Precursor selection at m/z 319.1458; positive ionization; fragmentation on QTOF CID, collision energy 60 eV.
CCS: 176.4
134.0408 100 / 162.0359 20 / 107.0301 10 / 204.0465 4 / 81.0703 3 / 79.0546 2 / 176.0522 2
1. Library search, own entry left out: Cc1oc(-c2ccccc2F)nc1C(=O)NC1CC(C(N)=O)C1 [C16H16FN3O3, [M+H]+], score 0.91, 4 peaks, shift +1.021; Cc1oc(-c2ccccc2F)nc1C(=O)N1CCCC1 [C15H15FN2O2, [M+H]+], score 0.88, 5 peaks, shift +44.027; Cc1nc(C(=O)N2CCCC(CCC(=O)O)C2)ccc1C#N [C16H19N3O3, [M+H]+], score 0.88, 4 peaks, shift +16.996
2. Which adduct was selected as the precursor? [M+H]+
3. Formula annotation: C17H19FN2O3
4. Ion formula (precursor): C17H20FN2O3+
5. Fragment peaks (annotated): 204.0465 C11H7FNO2+; 162.0359 C9H5FNO+; 134.0408 C8H5FN+; 81.0703 C6H9+
6. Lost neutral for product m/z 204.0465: C6H13NO
7. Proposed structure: Cc1oc(-c2ccccc2F)nc1C(=O)NC1COC(C)(C)C1
